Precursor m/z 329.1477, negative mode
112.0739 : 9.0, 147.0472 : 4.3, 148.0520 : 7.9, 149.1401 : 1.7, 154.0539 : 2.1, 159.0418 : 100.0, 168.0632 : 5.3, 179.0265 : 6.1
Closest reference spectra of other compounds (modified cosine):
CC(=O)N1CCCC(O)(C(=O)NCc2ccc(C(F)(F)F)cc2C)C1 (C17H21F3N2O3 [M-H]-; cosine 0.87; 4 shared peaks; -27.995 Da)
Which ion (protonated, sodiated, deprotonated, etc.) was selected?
[M-H]-
Which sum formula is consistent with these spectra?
C16H21F3N2O2
Assign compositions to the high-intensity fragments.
168.0632 C9H8F2N-, 159.0418 C8H6F3-
Common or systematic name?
3-[(1S,3R)-3-(hydroxymethyl)cyclopentyl]-1-{[2-methyl-4-(trifluoromethyl)phenyl]methyl}urea
Write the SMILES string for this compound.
Cc1cc(C(F)(F)F)ccc1CNC(=O)NC1CCC(CO)C1
MS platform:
Bruker timsTOF Pro 2
Energy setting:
60 eV
CCS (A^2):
178.0
